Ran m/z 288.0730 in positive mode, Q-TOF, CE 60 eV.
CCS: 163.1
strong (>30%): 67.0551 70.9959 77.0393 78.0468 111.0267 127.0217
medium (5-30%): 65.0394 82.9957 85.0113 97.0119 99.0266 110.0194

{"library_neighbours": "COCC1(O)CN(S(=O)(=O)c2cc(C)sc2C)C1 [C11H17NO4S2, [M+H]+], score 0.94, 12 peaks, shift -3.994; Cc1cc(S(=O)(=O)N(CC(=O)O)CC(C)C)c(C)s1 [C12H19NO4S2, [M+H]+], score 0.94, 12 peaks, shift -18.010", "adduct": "[M+H]+", "formula": "C12H17NO3S2", "smiles": "c1(C)sc(C)cc1S(=O)(=O)N1CC2(CCOC2)C1"}
